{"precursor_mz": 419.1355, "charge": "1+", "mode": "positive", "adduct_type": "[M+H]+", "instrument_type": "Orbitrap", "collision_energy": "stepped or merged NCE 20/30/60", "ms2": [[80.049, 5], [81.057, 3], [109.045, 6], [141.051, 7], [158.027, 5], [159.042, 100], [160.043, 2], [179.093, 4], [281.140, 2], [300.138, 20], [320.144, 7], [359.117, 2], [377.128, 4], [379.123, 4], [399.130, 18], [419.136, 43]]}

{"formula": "C17H21F3N4O3S", "precursor_ion": "C17H22F3N4O3S+", "fragments": "399.130 C17H21F2N4O3S+; 159.042 C8H6F3+; 141.051 C8H7F2+; 109.045 C7H6F+; 80.049 C5H6N+", "smiles": "Cn1c(C2CCN(S(C)(=O)=O)CC2)nn(Cc2cccc(C(F)(F)F)c2)c1=O"}
